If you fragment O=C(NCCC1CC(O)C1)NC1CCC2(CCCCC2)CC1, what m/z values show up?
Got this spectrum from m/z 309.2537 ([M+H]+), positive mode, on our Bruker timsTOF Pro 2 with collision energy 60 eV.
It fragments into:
mz_values <- c(65.0387, 67.0543, 69.0694, 77.0386, 79.0543, 81.0699, 83.0853, 91.0554, 93.0699, 95.0860, 98.0971, 109.1012)
intensity_values <- c(0.05, 0.48, 0.05, 0.20, 0.81, 0.94, 0.11, 0.04, 0.11, 1.00, 0.03, 0.23)
Collision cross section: 187.1
